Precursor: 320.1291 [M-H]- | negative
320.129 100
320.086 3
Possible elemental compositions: C20H19NO3 (-0.4 ppm), C12H21ClFN5O2 (-1.3 ppm), C12H23N3O5S (+1.7 ppm), C8H22F2N5O4P (-4.3 ppm), C13H16FN7O2 (+4.4 ppm); 21 CHNOPSFCl formulas within 5 ppm. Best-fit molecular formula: C20H19NO3. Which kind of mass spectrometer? Orbitrap ID-X. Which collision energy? NCE 20.
